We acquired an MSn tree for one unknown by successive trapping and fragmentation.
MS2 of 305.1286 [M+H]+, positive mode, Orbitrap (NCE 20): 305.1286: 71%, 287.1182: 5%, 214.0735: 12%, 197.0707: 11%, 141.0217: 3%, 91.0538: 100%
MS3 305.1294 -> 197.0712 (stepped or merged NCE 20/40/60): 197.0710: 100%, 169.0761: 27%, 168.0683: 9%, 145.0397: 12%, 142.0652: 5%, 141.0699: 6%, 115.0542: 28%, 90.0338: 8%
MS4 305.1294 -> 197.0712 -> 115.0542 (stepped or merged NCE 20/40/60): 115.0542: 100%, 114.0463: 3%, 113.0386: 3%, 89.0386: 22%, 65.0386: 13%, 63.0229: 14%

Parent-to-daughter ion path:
C19H17N2O2+ -(C7H8O)-> C12H9N2O+
{"formula": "C19H16N2O2", "class": "Benzopyrazoles / Indazoles", "smiles": "OCc1ccc(-c2nn(Cc3ccccc3)c3ccccc23)o1", "name": "yc-1"}
